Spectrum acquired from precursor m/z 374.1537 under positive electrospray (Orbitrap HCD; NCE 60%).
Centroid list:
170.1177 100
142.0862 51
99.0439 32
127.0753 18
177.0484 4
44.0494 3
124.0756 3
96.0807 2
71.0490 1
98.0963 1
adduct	[M+H]+
neutral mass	373.1460
precursor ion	C19H24N3O3S+
formula	C19H23N3O3S
groups	ester; amide; tertiary amine; benzene ring; piperidine; thiazole
smiles	CCOC(=O)C1CCCN(CC(=O)Nc2nc(-c3ccccc3)cs2)C1
